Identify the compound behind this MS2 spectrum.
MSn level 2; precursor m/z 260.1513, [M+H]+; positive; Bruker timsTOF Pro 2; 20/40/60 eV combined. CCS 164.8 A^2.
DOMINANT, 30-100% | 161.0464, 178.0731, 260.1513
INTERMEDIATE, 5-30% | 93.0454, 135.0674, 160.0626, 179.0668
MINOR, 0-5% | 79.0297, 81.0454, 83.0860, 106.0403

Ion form [M+H]+; neutral M computed as 260.1513 - 1.0073 = 259.1440.
The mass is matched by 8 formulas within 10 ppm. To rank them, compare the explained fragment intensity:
C13H17N5O +2.8 ppm, 96%
C11H22N3O2P -3.6 ppm, 94%
C12H22ClN3O -4.3 ppm, 86%
C12H21NO5 +7.9 ppm, 86%
Formula C13H17N5O matches the most product ion signal (+2.8 ppm, 8 rings plus double bonds).
Annotated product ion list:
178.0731 C7H8N5O+, loss of C6H10
161.0464 C7H5N4O+, loss of C6H13N
160.0626 C7H6N5+, loss of C6H12O
135.0674 C6H7N4+, loss of C7H11NO
Suggested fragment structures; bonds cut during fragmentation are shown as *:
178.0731 *NC(=O)c1nc2nccc(C)n2n1
161.0464 *C(=O)c1nc2nccc(C)n2n1
135.0674 *c1nc2nccc(C)n2n1
The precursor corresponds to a C13H17N5O species with structure Cc1ccnc2nc(C(=O)NCC3CCCC3)nn12.
